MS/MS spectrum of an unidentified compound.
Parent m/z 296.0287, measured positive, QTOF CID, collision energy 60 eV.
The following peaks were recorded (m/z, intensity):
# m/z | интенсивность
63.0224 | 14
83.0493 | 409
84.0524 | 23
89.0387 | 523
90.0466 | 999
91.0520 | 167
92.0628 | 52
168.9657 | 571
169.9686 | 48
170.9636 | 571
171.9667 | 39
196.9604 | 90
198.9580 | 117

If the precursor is [M+H-NH3]+, then M = 296.0287 + 16.0193 = 312.0480 Da.
Allowing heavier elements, C13H17BrN2O2 fits at +2.0 ppm (RDBE 6).
Consistent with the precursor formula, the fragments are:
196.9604 C8H6BrO+, loss of C5H9NO
168.9657 C7H6Br+, loss of C6H9NO2
90.0466 C7H6+, loss of C6H9BrNO2
89.0387 C7H5+, loss of C6H10BrNO2
83.0493 C5H7O+, loss of C8H8BrNO
Substructures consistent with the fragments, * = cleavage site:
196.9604 *C(=O)c1cc(C)cc(Br)c1
168.9657 *c1cc(C)cc(Br)c1
90.0466 *c1cc(*)cc(C)c1
89.0387 *c1cc(*)cc(C)c1
Record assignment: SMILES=c1c(Br)cc(C)cc1C(=O)NC(C)(C)CC(N)=O; formula=C13H17BrN2O2
